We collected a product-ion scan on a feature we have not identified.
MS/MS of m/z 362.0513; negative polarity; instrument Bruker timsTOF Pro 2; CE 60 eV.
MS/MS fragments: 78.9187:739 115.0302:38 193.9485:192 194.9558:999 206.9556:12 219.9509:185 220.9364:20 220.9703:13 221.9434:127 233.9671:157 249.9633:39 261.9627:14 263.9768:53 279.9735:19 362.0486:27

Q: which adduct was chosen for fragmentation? [M-H]-
Which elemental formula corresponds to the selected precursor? C16H17BrN3O2-
Which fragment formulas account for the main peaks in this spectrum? 263.9768 C10H7BrN3O-, 249.9633 C9H5BrN3O-, 233.9671 C9H5BrN3-, 221.9434 C8H3BrN2O-, 219.9509 C8H3BrN3-, 194.9558 C7H4BrN2-, 193.9485 C7H3BrN2-, 78.9187 Br-
Is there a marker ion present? 78.9187 = bromide
Elemental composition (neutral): C16H18BrN3O2
Moieties: amide, pyridine, morpholine, aryl bromide
Name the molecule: 6-{5-bromo-1H-pyrrolo[2,3-b]pyridine-3-carbonyl}-9-oxa-6-azaspiro[4.5]decane
Translate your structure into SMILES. C1CCCC12COCCN2C(=O)c1c[nH]c2ncc(Br)cc12
